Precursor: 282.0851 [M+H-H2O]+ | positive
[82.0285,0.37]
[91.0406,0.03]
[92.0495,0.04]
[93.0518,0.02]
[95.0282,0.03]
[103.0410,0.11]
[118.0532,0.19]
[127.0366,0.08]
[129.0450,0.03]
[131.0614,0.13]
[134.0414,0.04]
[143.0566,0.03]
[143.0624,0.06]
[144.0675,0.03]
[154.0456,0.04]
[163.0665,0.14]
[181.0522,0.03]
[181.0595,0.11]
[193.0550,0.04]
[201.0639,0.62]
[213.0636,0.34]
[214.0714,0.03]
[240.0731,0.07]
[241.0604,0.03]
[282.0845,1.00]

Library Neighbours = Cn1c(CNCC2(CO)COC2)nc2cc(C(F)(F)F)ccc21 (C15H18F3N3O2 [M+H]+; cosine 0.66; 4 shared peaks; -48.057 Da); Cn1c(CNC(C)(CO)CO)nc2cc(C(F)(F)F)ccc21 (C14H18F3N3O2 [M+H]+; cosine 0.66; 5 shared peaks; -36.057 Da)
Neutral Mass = 299.0882
Formula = C13H12F3N3O2
Fragments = 201.0639 C9H8F3N2+, 103.0410 C7H5N+, 82.0285 C4H4NO+
Smiles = Cc1cc(C(=O)Nc2ccccc2NCC(F)(F)F)on1
Name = 3-methyl-N-{2-[(2,2,2-trifluoroethyl)amino]phenyl}-1,2-oxazole-5-carboxamide
Instrument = Bruker timsTOF Pro 2
Collision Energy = stepped 20/40/60 eV
Ccs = 153.2
